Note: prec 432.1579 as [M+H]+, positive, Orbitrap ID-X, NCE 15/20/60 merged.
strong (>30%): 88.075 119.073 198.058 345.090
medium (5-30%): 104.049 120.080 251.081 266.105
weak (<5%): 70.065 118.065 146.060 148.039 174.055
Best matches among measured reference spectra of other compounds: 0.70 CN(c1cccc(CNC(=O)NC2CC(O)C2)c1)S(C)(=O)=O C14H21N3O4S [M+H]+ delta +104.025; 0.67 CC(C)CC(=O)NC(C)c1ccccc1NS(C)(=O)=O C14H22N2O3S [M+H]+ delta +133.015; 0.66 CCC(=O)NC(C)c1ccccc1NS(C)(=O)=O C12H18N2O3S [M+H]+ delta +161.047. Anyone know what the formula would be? C21H25N3O5S. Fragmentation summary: 345.090 C17H17N2O4S+, 198.058 C9H12NO2S+, 148.039 C8H6NO2+, 120.080 C8H10N+, 119.073 C8H9N+, 104.049 C7H6N+, 88.075 C4H10NO+. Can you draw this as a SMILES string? CC(C(=O)Nc1ccccc1C(=O)N1CCOCC1)N(c1ccccc1)S(C)(=O)=O. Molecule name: 2-[(methylsulfonyl)anilino]-N-[2-(4-morpholinylcarbonyl)phenyl]propanamide.
